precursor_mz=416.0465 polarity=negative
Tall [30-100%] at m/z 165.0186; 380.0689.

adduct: [M+Cl]-
candidate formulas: C13H18Cl2FN5O3 (+0.1 ppm), C21H16ClNO4 (+0.8 ppm), C13H26Cl2FNO2S2 (+1.3 ppm), C12H26ClFNO3PS2 (+1.8 ppm), C11H23Cl2FN3O4P (-4.3 ppm); 80 CHNOPSFCl formulas within 5 ppm
formula: C21H16ClNO4
fragments: 380.0689 C21H15ClNO4-
groups: amide, alcohol, benzene ring, aryl chloride
smiles: O=C(Nc1ccc(Cl)cc1C(O)c1ccccc1)c1ccc2c(c1)OCO2
instrument: Orbitrap ID-X
collision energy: 20% (normalized)
